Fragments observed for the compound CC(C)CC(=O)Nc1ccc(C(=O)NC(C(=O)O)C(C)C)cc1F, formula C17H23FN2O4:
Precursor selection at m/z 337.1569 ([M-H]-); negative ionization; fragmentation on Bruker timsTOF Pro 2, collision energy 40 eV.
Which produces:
118.0293[0.02]
131.0374[0.08]
158.0608[0.16]
174.0922[1.00]
194.1001[0.02]
CCS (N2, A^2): 194.3
